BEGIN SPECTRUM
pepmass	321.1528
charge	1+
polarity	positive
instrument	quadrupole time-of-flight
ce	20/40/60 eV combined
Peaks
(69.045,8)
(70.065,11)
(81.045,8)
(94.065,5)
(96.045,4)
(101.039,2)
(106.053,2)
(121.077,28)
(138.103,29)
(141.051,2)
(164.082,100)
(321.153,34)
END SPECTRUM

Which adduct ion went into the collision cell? [M+H]+. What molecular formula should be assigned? C16H18F2N4O. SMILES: O=C(NCCc1cc(F)ccc1F)N1CCC(n2cccn2)C1.
